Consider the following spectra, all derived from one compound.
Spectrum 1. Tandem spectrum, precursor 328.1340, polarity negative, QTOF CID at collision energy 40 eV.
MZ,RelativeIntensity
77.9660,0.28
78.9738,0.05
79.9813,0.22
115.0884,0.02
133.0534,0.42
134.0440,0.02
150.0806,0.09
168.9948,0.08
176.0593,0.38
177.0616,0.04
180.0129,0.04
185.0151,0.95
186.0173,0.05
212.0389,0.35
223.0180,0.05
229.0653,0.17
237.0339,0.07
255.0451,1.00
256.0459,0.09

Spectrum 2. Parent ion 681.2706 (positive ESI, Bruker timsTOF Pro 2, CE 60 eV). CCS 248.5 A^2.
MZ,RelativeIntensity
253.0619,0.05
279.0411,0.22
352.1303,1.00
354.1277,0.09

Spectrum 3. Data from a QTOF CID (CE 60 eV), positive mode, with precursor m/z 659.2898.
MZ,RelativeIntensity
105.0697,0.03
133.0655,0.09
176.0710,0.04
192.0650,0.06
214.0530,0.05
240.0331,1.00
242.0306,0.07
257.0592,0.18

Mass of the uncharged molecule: 329.1413 from 328.1340 as [M-H]-, 329.1407 from 681.2706 as [2M+Na]+, 329.1413 from 659.2898 as [2M+H]+.
- So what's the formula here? C14H23N3O4S
- What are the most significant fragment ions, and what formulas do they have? from the [M-H]- precursor, 255.0451 C10H11N2O4S-, 212.0389 C9H10NO3S-, 185.0151 C7H7NO3S-, 79.9813 H2NO2S-, 77.9660 NO2S-
- Structure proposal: COc1ccc(CCNC(=O)NC(C)(C)C)cc1S(N)(=O)=O
